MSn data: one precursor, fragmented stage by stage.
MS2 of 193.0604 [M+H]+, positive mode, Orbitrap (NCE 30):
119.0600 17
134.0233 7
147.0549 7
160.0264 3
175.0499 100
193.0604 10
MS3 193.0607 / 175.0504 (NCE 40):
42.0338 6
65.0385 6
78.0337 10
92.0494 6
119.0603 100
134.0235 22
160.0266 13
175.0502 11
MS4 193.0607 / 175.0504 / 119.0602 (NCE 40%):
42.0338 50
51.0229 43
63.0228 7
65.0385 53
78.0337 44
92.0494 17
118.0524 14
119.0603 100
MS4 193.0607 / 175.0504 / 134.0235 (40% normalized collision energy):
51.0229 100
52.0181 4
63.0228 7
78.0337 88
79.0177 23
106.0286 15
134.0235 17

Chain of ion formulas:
C9H9N2O3+, minus H2O gives C9H7N2O2+, minus C2O2 gives C7H7N2+
C9H9N2O3+, minus H2O gives C9H7N2O2+, minus C2H3N gives C7H4NO2+
Formula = C9H8N2O3
Smiles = c1(-c2ccoc2C(=O)O)cnn(C)c1
Name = 3-(1-methyl-1H-pyrazol-4-yl)furan-2-carboxylic acid
